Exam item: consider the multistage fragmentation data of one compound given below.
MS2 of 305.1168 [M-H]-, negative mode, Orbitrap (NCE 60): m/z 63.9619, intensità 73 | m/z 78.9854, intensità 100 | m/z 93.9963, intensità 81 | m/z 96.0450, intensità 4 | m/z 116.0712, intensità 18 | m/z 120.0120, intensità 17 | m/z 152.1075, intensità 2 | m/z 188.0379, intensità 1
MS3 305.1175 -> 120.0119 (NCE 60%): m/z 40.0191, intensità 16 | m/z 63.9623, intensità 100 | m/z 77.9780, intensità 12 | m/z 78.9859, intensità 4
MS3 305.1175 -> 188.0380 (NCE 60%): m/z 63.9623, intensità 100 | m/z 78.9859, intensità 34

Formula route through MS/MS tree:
C12H21N2O5S- -(C9H15NO3)-> C3H6NO2S-
C12H21N2O5S- -(C5H11NO2)-> C7H10NO3S-
Q: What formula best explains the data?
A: C12H22N2O5S
Q: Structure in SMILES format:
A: CCCN(CC(=O)O)C(=O)C1CCN(S(C)(=O)=O)CC1
